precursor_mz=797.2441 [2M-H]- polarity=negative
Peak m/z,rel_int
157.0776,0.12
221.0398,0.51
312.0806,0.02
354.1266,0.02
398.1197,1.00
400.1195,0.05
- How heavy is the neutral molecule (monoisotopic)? 399.1253
- Give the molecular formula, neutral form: C20H21N3O4S
- Name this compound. 2-methyl-2-{4-[1-(4-methylphenyl)-1H-pyrazole-4-sulfonamido]phenyl}propanoic acid
- Top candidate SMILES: Cc1ccc(-n2cc(S(=O)(=O)Nc3ccc(C(C)(C)C(=O)O)cc3)cn2)cc1
- MS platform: Bruker timsTOF Pro 2
- Collision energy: 20/40/60 eV combined
- CCS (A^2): 259.9
